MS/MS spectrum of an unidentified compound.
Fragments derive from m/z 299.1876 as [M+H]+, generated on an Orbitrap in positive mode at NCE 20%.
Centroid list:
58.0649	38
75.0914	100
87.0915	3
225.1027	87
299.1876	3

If [M+H]+ is correct, the neutral compound is 299.1876 - 1.0073 = 298.1803 Da.
There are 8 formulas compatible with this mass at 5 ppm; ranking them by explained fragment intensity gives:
C9H24ClFN8 +2.3 ppm, 100%
C17H22N4O +3.2 ppm, 100%
C14H23FN4O2 -0.6 ppm, 62%
C15H27N2O2P -2.3 ppm, 62%
C16H27ClN2O -2.9 ppm, 62%
Candidate C17H22N4O preferred (+3.2 ppm, RDBE 9); candidates such as C9H24ClFN8 achieve the same coverage only with more heteroatom kinds.
Formulas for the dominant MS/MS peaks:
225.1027 C14H13N2O+, loss of C3H10N2
75.0914 C3H11N2+, loss of C14H12N2O
58.0649 C3H8N+, loss of C14H15N3O
Assigned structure C=CC(=O)Nc1cccc(-c2c[nH]cc2CN(C)CCN)c1; molecular formula C17H22N4O.
Class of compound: Substituted pyrroles
